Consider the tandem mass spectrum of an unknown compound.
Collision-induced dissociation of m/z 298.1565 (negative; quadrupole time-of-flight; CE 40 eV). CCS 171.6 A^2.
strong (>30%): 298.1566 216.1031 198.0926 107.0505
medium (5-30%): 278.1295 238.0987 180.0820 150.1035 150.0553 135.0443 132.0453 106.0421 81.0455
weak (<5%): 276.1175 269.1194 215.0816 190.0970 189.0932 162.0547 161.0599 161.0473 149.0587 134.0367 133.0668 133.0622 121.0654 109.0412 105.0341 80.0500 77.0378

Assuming [M-H]-, subtracting the adduct gives 298.1565 + 1.0073 = 299.1638 Da for the neutral.
formula_candidates=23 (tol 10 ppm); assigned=C17H21N3O2; error=+1.3 ppm; rdbe=9
The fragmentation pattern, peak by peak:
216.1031 C13H14NO2-, loss of C4H6N2
198.0926 C13H12NO-, loss of C4H8N2O
150.0553 C8H8NO2-, loss of C9H12N2
135.0443 C8H7O2-, loss of C9H13N3
107.0505 C7H7O-, loss of C10H13N3O
106.0421 C5H4N3-, loss of C12H16O2
81.0455 C4H5N2-, loss of C13H15NO2
For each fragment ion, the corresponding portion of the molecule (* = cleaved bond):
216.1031 *C1CCCCN1C(=O)c1cc(C)ccc1O
198.0926 *c1ccc(C)cc1C(=O)N1CCCCC1*
150.0553 *N(*)C(=O)c1cc(C)ccc1O
135.0443 *C(=O)c1cc(C)ccc1O
Identification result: 4-methyl-2-[2-(1-methyl-1H-pyrazol-5-yl)piperidine-1-carbonyl]phenol (C17H21N3O2) with SMILES Cc1ccc(O)c(C(=O)N2CCCCC2c2ccnn2C)c1.
